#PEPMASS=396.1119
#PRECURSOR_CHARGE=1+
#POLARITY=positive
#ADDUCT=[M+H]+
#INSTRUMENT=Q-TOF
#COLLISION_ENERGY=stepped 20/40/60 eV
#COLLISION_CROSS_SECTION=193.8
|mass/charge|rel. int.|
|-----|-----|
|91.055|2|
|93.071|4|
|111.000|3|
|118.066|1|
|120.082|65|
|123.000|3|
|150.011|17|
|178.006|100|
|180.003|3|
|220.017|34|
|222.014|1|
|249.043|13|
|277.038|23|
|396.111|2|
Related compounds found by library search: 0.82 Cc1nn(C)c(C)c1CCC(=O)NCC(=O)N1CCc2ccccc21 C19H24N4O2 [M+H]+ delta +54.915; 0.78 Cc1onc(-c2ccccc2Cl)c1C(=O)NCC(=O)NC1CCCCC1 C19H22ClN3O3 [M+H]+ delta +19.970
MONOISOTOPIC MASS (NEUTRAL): 395.1037
Deduce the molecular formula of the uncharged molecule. C21H18ClN3O3
Canonical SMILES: Cc1onc(-c2ccccc2Cl)c1C(=O)NCC(=O)N1Cc2ccccc2C1
